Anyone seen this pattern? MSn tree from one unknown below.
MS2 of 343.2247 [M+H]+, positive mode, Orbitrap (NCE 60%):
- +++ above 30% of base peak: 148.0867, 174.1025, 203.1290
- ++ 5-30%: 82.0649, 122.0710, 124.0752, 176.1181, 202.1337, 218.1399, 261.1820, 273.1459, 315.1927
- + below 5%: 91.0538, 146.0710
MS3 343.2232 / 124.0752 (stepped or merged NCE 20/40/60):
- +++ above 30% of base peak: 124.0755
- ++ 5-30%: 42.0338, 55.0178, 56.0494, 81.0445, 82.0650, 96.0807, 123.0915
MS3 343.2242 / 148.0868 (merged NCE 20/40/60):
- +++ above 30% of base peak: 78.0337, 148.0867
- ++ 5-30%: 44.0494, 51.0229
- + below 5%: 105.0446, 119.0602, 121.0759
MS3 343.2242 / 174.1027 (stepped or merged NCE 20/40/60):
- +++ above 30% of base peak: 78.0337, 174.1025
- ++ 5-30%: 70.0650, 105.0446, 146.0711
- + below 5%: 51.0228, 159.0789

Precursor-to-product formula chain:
C18H27N6O+, minus C10H17N3O gives C8H10N3+
C18H27N6O+, minus C8H15N3O gives C10H12N3+
Chemical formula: C18H26N6O
Translate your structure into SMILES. c1(C(C)C)noc(CN2CCN(c3cc(C4CCC4)ncn3)CC2)n1
